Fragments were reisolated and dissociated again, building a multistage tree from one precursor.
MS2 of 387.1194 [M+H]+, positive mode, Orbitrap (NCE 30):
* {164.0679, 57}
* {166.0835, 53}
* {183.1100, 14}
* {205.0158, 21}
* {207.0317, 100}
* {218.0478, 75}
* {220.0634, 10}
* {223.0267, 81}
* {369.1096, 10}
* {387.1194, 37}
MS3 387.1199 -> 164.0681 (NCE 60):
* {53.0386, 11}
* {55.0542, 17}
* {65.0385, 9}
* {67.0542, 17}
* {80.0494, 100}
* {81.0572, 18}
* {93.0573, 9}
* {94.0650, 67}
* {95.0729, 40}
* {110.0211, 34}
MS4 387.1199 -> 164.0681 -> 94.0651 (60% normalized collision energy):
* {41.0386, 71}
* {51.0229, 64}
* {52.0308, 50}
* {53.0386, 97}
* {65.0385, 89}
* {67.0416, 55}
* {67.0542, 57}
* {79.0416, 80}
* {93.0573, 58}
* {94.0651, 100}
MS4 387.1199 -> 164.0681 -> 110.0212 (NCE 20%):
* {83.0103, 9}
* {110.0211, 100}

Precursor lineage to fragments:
C17H19ClF3N4O+ -(C10H10ClN3O)-> C7H9F3N+ -(CHF3)-> C6H8N+
C17H19ClF3N4O+ -(C10H10ClN3O)-> C7H9F3N+ -(C4H6)-> C3H3F3N+
- Top-ranked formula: C17H18ClF3N4O
- Translate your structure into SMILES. O=C(NCC1CCN(CC(F)(F)F)C1)c1cc(-c2ccccc2Cl)n[nH]1
